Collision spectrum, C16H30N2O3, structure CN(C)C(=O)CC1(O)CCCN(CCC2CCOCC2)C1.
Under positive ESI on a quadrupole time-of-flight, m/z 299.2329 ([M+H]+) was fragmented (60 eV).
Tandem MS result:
72.0457 | 11 "C3H6NO+" / 77.0399 | 12 "C6H5+" / 79.0554 | 12 "C6H7+" / 80.0506 | 10 "C5H6N+" / 81.0588 | 11 "C5H7N+" / 81.0712 | 7 "C6H9+" / 83.0863 | 15 "C6H11+" / 93.0711 | 7 "C7H9+" / 94.0662 | 14 "C6H8N+" / 95.0864 | 24 "C7H11+" / 96.0819 | 100 "C6H10N+" / 108.0817 | 8 "C7H10N+" / 110.0973 | 42 "C7H12N+" / 113.0971 | 47 "C7H13O+" / 152.1080 | 10 "C9H14NO+" / 208.1707 | 30 "C13H22NO+"
Ion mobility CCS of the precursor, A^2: 176.2
